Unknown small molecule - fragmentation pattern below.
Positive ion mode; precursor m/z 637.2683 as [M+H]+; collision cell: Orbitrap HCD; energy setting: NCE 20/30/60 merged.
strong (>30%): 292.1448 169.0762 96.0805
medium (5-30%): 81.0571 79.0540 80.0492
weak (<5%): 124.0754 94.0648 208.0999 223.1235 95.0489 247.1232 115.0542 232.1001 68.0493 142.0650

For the [M+H]+ case the neutral comes to 637.2683 - 1.0073 = 636.2610 Da.
Elemental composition C32H35F3N8OS (+0.6 ppm, RDBE 18), picked from 389 formulas within 5 ppm.
The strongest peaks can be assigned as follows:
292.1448 C18H18N3O+, loss of C14H18F3N5S
169.0762 C11H9N2+, loss of C21H27F3N6OS
96.0805 C6H10N+, loss of C26H26F3N7OS
80.0492 C5H6N+, loss of C27H30F3N7OS
79.0540 C6H7+, loss of C26H29F3N8OS
Assign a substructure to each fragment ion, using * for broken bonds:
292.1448 *Cc1ccc2c(cc(C#N)n2CC23CC(NC=O)(C2)C3)c1C
80.0492 *NC12CC(*)(C1)C2
79.0540 *CC12CC(*)(C1)C2
Ontology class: Organoheterocyclic compounds > Indoles and derivatives > N-alkylindoles
Candidate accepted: n1c(NC)nc2sc(CC(F)(F)F)cc2c1NC1CCN(Cc2ccc3c(cc(C#N)n3CC34CC(NC=O)(C3)C4)c2C)CC1, C32H35F3N8OS.
